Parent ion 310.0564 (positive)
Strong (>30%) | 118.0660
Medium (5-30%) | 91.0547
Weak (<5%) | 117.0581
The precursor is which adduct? [M+H]+. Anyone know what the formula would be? C14H15NO3S2. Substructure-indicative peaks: 91.0547 = benzyl/tropylium. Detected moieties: alcohol, aniline nitrogen, sulfonamide, benzene ring, thiophene. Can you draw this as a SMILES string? Cc1ccc(S(=O)(=O)N2c3ccccc3CC2CO)s1. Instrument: Bruker timsTOF Pro 2. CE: 60 eV. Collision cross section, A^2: 158.7.
